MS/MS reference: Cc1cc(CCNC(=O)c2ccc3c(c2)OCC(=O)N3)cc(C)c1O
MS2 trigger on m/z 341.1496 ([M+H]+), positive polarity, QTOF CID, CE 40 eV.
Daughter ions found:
above 30% of base peak at m/z 176.0345 [C9H6NO3+].
5-30% at m/z 121.1014 [C9H13+], 148.0402 [C8H6NO2+], 149.0966 [C10H13O+].
below 5% at m/z 91.0543 [C7H7+], 106.0292 [C6H4NO+], 131.0864 [C10H11+].
